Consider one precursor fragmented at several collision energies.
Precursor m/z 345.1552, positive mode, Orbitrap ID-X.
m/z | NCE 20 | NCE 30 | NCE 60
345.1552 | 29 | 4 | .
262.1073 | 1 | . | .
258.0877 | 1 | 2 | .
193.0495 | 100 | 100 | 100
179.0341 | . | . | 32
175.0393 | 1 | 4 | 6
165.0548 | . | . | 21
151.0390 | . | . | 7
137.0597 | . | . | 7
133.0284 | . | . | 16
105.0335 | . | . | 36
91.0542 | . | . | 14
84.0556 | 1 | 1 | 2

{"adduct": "[M+H]+", "fragments": "193.0495 C10H9O4+, 179.0341 C9H7O4+, 165.0548 C9H9O3+, 133.0284 C8H5O2+, 105.0335 C7H5O+, 91.0542 C7H7+", "formula": "C17H20N4O4", "smiles": "COc1cc(C)c(C(=O)N2CCCC2c2nncn2C)cc1C(=O)O"}
